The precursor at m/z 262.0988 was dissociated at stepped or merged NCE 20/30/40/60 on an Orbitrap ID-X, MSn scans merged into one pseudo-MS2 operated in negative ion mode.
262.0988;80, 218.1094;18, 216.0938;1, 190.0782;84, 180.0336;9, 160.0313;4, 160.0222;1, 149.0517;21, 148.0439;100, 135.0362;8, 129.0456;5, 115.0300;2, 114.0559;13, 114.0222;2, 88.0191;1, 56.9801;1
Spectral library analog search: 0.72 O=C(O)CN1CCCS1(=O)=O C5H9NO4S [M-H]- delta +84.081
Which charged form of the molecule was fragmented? [M-H]-
If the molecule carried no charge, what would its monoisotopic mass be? 263.1070
What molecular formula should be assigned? C13H14FN3O2
Major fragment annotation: 218.1094 C12H13FN3-, 190.0782 C10H9FN3-, 160.0313 C8H3FN3-, 149.0517 C8H6FN2-, 148.0439 C8H5FN2-, 135.0362 C7H4FN2-, 129.0456 C8H5N2-, 114.0559 C5H8NO2-
So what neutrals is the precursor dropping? CO2 (carbon dioxide) to 218.1094
Key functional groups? carboxylic acid; tertiary amine; benzene ring; pyrrolidine; imidazole; aryl fluoride
Identify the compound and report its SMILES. O=C(O)C1CCCN1Cc1nc2c(F)cccc2[nH]1
